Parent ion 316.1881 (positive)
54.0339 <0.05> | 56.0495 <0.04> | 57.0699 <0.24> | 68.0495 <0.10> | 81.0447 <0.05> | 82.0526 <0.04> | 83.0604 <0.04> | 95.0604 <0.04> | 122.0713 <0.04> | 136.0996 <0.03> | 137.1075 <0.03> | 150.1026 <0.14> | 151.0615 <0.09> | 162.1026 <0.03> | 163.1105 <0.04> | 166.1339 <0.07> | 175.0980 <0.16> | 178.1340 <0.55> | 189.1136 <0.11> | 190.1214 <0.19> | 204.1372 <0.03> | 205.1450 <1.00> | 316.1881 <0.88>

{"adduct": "[M+H]+", "formula": "C15H21N7O", "fragments": "178.1340 C10H16N3+; 150.1026 C8H12N3+; 57.0699 C4H9+", "diagnostic_ions": "57.0699 = butyl cation", "smiles": "CN(Cc1nnc2n1CCNC2=O)c1ccnc(C(C)(C)C)n1", "instrument": "Orbitrap ID-X, MSn scans merged into one pseudo-MS2", "collision_energy": "stepped or merged NCE 20/40/45/60"}
